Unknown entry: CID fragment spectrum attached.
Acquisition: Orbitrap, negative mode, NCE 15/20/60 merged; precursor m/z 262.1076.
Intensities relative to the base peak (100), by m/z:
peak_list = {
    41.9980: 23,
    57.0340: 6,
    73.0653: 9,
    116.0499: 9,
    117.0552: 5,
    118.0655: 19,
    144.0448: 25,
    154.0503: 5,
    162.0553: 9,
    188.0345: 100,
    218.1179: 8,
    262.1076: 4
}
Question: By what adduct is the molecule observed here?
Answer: [M-H]-
Question: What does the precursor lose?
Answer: CO2 (carbon dioxide) to 218.1179, C5H8O2 (C5H8O2 (Boc group as isobutene + CO2)) to 162.0553
Question: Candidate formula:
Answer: C14H17NO4
Question: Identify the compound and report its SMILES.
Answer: c1(C(=O)O)cccc2c1N(C(=O)OC(C)(C)C)CC2
